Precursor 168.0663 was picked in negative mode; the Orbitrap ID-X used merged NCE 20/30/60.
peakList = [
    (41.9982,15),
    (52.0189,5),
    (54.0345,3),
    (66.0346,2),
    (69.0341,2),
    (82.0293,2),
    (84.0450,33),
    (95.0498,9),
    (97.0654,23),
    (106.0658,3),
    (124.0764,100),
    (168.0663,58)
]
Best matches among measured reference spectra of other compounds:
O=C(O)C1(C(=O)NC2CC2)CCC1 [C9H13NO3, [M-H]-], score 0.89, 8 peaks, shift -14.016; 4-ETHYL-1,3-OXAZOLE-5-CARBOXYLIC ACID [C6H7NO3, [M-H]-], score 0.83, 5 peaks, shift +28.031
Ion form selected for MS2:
[M-H]-
Composition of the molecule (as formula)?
C8H11NO3
Which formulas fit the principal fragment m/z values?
124.0764 C7H10NO-, 84.0450 C4H6NO-, 41.9982 CNO-
Structure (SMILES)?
O=C(O)C1(C(=O)NC2CC2)CC1
Name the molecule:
1-(cyclopropylcarbamoyl)cyclopropane-1-carboxylic acid
